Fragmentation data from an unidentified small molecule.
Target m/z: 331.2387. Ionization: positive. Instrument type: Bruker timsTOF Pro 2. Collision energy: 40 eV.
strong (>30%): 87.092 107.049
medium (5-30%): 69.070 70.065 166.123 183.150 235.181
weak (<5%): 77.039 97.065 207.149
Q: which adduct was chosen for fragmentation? [M+H]+
Molecular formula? C20H30N2O2
Assigned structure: CC(CCc1ccc(O)cc1)NC1CCN(C(=O)C2CCCC2)C1
